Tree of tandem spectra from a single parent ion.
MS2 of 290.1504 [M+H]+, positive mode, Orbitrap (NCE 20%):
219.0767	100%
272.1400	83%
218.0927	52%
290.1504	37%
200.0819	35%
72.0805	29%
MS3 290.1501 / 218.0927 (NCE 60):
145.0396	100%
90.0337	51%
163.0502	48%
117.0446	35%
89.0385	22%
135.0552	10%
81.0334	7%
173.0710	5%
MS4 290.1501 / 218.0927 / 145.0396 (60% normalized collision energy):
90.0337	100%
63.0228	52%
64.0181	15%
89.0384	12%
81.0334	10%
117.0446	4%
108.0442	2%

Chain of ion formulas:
C15H20N3O3+, minus C4H8O gives C11H12N3O2+, minus C3H7NO gives C8H5N2O+
1. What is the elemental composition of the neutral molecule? C15H19N3O3
2. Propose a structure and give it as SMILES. C(=O)(NC(C)(C)CO)c1nn(CC)c2ccccc2c1=O
